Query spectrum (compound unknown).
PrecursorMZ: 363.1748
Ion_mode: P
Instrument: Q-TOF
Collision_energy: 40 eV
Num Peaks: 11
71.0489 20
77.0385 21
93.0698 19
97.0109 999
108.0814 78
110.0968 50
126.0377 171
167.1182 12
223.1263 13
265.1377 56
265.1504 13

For [M+H]+ the neutral molecule weighs 363.1748 - 1.0073 = 362.1675.
How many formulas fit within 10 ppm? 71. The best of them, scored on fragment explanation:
C14H21F3N6O2 -0.8 ppm, 100%
C12H26N8OS2 +1.2 ppm, 100%
C19H26N2O3S +3.1 ppm, 100%
Spectrum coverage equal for C19H26N2O3S and C14H21F3N6O2. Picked C19H26N2O3S, +3.1 ppm, RDBE 8.
Reading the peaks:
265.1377 C14H21N2OS+, loss of C5H6O2
126.0377 C6H8NS+, loss of C13H19NO3
110.0968 C7H12N+, loss of C12H15NO3S
108.0814 C7H10N+, loss of C12H17NO3S
97.0109 C5H5S+, loss of C14H22N2O3
Parts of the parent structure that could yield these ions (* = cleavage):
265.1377 *N1CCC2(CC1)CC2N(Cc1ccsc1)C(C)=O
110.0968 *C1CC12CCN(*)CC2
108.0814 *C1CC12CCN(*)CC2
97.0109 *Cc1ccsc1
Match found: C19H26N2O3S / CC(=O)N(Cc1ccsc1)C1CC12CCN(C(=O)C1CCCO1)CC2
Closely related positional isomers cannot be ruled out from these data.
